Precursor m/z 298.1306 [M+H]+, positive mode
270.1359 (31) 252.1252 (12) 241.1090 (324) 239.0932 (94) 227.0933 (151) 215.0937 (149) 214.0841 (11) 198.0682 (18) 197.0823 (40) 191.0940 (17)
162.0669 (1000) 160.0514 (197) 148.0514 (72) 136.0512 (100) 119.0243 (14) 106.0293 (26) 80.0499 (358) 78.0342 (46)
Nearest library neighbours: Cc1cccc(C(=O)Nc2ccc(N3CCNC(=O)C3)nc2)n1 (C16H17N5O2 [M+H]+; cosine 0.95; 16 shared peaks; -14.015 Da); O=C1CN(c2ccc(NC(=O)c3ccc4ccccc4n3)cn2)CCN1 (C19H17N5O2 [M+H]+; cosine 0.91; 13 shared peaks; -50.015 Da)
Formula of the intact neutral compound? C15H15N5O2
What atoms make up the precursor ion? C15H16N5O2+
Can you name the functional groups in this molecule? amide, lactam, pyridine, piperazine
Which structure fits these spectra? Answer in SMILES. O=C1CN(c2ccc(NC(=O)c3ccccn3)cn2)CCN1
Any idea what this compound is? N-[6-(3-oxopiperazin-1-yl)pyridin-3-yl]pyridine-2-carboxamide
Which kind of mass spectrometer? Bruker timsTOF Pro 2
Which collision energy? 40 eV
Collision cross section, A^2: 174.5
